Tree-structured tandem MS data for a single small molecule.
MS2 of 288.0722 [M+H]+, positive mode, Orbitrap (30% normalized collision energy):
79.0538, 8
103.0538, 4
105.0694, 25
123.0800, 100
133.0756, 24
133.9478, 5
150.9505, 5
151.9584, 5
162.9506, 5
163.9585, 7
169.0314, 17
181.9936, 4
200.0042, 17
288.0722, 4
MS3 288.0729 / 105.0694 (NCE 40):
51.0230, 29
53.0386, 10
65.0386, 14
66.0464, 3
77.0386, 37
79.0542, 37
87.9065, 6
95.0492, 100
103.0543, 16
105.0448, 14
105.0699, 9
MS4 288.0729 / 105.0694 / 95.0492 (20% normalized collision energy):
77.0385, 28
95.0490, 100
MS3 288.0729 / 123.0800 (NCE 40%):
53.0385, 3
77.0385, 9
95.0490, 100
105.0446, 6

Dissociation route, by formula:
C12H18NO3S2+, minus C4H9NO3S2 gives C8H9+
- Formula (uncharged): C12H17NO3S2
- Enter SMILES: c1ccc(S(=O)(=O)N=S2(=O)CCCC2)cc1CC
